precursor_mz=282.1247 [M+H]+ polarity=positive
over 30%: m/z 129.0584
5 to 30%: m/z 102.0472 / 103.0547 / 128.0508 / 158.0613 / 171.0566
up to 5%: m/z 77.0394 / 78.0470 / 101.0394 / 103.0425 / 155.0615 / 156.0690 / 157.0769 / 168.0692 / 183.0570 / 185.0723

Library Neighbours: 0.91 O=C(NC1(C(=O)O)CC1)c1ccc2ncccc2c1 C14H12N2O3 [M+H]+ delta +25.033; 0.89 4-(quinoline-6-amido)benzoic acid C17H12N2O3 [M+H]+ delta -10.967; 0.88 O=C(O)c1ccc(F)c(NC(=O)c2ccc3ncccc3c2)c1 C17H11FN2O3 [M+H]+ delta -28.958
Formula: C16H15N3O2
Diagnostic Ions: 77.0394 = phenyl
Groups: amide; benzene ring; pyridine
Smiles: Cc1cc(CN(C)C(=O)c2cccc3ncccc23)no1
Name: N-methyl-N-[(5-methyl-1,2-oxazol-3-yl)methyl]quinoline-5-carboxamide
Instrument: Bruker timsTOF Pro 2
Collision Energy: 60 eV
